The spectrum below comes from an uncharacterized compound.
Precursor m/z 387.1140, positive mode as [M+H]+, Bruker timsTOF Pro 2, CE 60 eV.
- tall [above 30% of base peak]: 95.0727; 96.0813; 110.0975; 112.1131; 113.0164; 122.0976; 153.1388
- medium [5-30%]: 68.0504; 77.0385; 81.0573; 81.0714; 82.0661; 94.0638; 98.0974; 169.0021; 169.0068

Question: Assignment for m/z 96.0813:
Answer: C6H10N+
Question: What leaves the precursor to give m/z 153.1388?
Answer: C8H7ClO4S
Question: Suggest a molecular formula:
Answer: C17H23ClN2O4S
Question: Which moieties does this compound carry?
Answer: carboxylic acid; tertiary amine; sulfonamide; benzene ring; piperidine; pyrrolidine; aryl chloride
Question: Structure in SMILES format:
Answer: Cc1c(C(=O)O)cc(Cl)cc1S(=O)(=O)N1CCC2(CCCN(C)C2)C1
